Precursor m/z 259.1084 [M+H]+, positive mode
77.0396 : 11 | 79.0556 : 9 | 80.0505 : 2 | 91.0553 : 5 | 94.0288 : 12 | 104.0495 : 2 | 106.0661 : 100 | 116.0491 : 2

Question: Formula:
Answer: C14H14N2O3
Question: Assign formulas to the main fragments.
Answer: 106.0661 C7H8N+, 94.0288 C5H4NO+, 91.0553 C7H7+, 79.0556 C6H7+, 77.0396 C6H5+
Question: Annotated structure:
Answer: O=C(O)CCc1ccc(NC(=O)c2ccc[nH]2)cc1
Question: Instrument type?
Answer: Bruker timsTOF Pro 2
Question: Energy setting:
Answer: 60 eV
Question: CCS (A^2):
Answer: 162.2
